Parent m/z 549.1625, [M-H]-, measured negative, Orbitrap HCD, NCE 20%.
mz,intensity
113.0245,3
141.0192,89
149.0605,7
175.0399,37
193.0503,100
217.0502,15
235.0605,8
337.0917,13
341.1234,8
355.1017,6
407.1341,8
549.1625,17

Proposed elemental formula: C26H30O13. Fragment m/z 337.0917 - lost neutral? C10H12O5. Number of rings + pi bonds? 12. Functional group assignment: ester; lactone; phenol; alcohol; methoxy; benzene ring. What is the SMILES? C=CC1C(OC2OC(CO)C(O)C(OC(=O)C=Cc3ccc(O)c(OC)c3)C2O)OC=C2C(=O)OCCC21O.
